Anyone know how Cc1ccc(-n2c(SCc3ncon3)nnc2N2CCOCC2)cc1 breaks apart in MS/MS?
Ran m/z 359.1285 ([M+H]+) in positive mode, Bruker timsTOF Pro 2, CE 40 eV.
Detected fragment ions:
HIGH [30-100%]	219.070 / 276.104
MID [5-30%]	143.039 / 171.034 / 203.118 / 217.054 / 218.067 / 231.070 / 232.077 / 245.086 / 275.096 / 359.128
Ion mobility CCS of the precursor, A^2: 182.8
